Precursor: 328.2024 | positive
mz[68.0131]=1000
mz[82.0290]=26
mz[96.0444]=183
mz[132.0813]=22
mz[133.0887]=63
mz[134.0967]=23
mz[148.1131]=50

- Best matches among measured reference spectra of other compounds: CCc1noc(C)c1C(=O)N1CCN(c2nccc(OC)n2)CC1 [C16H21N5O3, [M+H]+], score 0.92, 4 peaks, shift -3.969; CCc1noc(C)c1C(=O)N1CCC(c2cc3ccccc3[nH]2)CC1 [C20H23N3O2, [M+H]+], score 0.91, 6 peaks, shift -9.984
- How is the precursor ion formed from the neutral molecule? [M+H]+
- Possible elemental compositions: C19H25N3O2 (+1.4 ppm), C11H30ClN7S (-6.3 ppm), C12H30N3O5P (+8.6 ppm); 27 CHNOPSFCl formulas within 10 ppm
- Neutral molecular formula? C19H25N3O2
- Which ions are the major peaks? 148.1131 C10H14N+; 133.0887 C9H11N+; 96.0444 C5H6NO+; 68.0131 C3H2NO+
- Which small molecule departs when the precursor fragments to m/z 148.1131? C9H12N2O2
- Any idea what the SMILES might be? CCc1noc(C)c1C(=O)N1CCN(c2cccc(C)c2C)CC1
- Which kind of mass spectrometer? Bruker timsTOF Pro 2
- CE: 60 eV
- CCS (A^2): 184.2
